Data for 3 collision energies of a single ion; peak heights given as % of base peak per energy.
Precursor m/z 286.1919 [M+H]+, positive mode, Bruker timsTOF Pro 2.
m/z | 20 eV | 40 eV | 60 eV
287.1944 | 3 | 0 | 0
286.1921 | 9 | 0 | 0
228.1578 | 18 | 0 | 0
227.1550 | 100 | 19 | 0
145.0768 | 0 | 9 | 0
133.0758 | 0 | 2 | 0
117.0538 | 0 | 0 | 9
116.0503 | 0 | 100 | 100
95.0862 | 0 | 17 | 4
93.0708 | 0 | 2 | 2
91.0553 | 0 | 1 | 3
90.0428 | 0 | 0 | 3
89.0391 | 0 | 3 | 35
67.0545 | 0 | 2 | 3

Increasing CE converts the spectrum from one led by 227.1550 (C15H19N2+) to one led by 116.0503 (C8H6N+).
Q: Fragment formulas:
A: 227.1550 C15H19N2+, 116.0503 C8H6N+, 95.0862 C7H11+, 89.0391 C7H5+
Q: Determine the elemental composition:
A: C17H23N3O
Q: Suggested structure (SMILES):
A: N#Cc1ccc(CNC(CC(N)=O)C2CCCCC2)cc1
